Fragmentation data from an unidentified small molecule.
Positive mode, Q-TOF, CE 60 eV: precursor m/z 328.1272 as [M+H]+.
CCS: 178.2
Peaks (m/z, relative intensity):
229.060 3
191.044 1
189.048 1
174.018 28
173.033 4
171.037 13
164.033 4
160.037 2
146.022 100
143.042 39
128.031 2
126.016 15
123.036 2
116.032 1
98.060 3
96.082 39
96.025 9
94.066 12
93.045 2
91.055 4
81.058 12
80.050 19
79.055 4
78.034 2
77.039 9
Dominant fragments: 174.018 C7H3F3NO+, 173.033 C7H4F3N2+, 146.022 C6H3F3N+, 96.082 C6H10N+
Assign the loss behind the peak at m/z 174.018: C8H14N2O
State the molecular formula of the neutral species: C15H16F3N3O2
Inferred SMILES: Cc1noc(C)c1C(C)(C)NC(=O)c1ccc(C(F)(F)F)nc1
